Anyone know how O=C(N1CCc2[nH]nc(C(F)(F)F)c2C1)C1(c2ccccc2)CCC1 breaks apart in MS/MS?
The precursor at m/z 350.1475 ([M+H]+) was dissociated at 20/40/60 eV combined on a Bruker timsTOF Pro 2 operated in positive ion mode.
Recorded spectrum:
# Peak m/z	Height [%]	label
77.039	6	C6H5+
91.055	32	C7H7+
103.055	45	C8H7+
105.070	16	C8H9+
115.055	17	C9H7+
117.070	59	C9H9+
129.070	6	C10H9+
131.086	85	C10H11+
155.042	6
159.081	4	C11H11O+
175.048	6	C7H6F3N2+
190.059	13	C7H7F3N3+
192.075	12	C7H9F3N3+
294.122	5	C15H15F3N3+
322.117	10	C16H15F3N3O+
350.148	100	C18H19F3N3O+
Ion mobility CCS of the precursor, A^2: 173.1
